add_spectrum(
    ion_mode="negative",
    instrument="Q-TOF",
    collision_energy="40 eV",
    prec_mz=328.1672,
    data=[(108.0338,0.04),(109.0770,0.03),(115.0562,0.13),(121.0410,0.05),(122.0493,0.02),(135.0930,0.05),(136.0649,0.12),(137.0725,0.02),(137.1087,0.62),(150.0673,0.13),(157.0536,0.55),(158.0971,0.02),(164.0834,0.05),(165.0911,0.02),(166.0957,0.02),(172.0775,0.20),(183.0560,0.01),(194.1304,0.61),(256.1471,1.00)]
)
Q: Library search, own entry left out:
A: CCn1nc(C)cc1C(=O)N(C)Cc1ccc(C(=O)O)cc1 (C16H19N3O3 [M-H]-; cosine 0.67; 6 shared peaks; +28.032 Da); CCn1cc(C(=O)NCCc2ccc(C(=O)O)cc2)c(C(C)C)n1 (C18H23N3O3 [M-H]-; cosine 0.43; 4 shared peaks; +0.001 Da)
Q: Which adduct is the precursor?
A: [M-H]-
Q: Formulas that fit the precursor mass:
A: C18H23N3O3 (+1.6 ppm), C15H24FN3O4 (-1.8 ppm), C14H29ClFNO4 (-7.4 ppm); 35 CHNOPSFCl formulas within 10 ppm
Q: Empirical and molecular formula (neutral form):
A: C18H23N3O3
Q: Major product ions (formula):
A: 256.1471 C15H18N3O-; 194.1304 C10H16N3O-; 137.1087 C8H13N2-
Q: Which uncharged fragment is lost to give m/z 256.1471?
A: C3H4O2
Q: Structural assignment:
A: CCn1cc(C(=O)N(C)Cc2ccc(C(=O)O)cc2)c(C(C)C)n1
Q: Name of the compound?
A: 4-({1-[1-ethyl-3-(propan-2-yl)-1H-pyrazol-4-yl]-N-methylformamido}methyl)benzoic acid
